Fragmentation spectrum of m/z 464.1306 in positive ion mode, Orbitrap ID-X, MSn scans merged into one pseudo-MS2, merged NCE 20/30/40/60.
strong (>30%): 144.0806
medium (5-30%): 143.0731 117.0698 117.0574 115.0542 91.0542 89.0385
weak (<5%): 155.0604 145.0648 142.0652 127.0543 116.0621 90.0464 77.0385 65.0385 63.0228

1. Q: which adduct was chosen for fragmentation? [M+H]+
2. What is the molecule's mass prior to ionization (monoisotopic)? 463.1236
3. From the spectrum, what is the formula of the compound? C21H25N3O5S2
4. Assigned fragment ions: 144.0806 C10H10N+; 143.0731 C10H9N+; 115.0542 C9H7+
5. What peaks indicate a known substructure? 77.0385 = phenyl
6. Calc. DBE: 11
7. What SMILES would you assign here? COc1ccc(N2CCCCS2(=O)=O)cc1S(=O)(=O)NCCc1c[nH]c2ccccc12
